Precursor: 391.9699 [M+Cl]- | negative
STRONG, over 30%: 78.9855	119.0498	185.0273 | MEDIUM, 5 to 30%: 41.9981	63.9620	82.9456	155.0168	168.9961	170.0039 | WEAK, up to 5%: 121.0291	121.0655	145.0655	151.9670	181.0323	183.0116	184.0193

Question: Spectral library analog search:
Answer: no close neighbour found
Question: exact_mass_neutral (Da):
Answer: 357.0005
Question: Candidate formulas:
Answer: C12H14Cl2FNO4S (+0.1 ppm), C11H8FN5O4S2 (+0.9 ppm), C7H11ClF3N3O6S (-1.2 ppm); 68 CHNOPSFCl formulas within 5 ppm
Question: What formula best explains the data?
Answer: C12H14Cl2FNO4S
Question: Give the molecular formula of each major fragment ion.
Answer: 185.0273 C8H9O3S-; 183.0116 C8H7O3S-; 168.9961 C7H5O3S-; 155.0168 C7H7O2S-; 82.9456 CHCl2-; 78.9855 CH3O2S-; 63.9620 O2S-; 41.9981 CNO-
Question: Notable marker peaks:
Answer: 41.9981 = cyanate
Question: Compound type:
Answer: Benzenesulfonyl compounds
Question: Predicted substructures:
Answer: amide; sulfone; alcohol; benzene ring
Question: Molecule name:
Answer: Florfenicol
Question: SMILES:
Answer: CS(=O)(=O)c1ccc(C(O)C(CF)NC(=O)C(Cl)Cl)cc1
Question: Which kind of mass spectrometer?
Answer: Orbitrap ID-X
Question: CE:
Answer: NCE 60
